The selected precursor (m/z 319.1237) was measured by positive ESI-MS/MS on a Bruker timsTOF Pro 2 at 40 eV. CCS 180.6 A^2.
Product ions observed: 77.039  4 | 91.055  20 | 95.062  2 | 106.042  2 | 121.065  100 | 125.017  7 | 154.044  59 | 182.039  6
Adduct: [M+H]+
Formula: C15H18N4O2S
Groups: amide, methoxy, thioether, benzene ring
Smiles: COc1cccc(CNC(=O)CSc2nnc(C3CC3)[nH]2)c1
Name: 2-[(5-cyclopropyl-4H-1,2,4-triazol-3-yl)sulfanyl]-N-[(3-methoxyphenyl)methyl]acetamide
